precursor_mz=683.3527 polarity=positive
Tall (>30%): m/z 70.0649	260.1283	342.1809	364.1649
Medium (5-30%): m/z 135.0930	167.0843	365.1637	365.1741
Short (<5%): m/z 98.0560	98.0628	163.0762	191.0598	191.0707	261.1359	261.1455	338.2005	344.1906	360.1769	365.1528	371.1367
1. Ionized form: [2M+H]+
2. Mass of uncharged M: 341.1739
3. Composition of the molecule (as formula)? C19H23N3O3
4. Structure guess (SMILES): COc1cccc2c1OCC(C(=O)N1CCCC1c1cnn(C)c1)C2
5. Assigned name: 4-[1-(8-methoxy-3,4-dihydro-2H-1-benzopyran-3-carbonyl)pyrrolidin-2-yl]-1-methyl-1H-pyrazole
6. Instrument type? Bruker timsTOF Pro 2
7. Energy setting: 40 eV
8. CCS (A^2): 250.4
